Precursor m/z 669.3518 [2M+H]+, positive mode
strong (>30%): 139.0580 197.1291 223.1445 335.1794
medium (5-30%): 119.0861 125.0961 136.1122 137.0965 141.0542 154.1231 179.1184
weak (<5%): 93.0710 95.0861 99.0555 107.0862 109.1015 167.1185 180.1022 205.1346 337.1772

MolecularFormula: C18H26N2O2S. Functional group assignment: urea; thiophene. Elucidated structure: Cc1cc(C(C)NC(=O)NCC23CC2COC32CCC2)c(C)s1. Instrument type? Bruker timsTOF Pro 2. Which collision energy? 40 eV. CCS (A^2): 264.1.
